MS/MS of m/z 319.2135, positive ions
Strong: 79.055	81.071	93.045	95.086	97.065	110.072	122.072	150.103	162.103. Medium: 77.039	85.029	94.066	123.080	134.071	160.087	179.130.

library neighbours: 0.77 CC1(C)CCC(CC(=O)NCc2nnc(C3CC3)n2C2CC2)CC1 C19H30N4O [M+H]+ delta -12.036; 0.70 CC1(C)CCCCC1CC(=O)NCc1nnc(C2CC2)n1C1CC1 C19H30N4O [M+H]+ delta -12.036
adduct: [M+H]+
neutral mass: 318.2056
formula: C17H26N4O2
fragments: 162.103 C9H12N3+, 150.103 C8H12N3+, 122.072 C6H8N3+, 110.072 C5H8N3+, 97.065 C6H9O+, 95.086 C7H11+, 81.071 C6H9+, 79.055 C6H7+
smiles: C1CCCOC1CCC(=O)NCc1nnc(C2CC2)n1C1CC1
instrument: Bruker timsTOF Pro 2
collision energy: 60 eV
ccs: 175.0
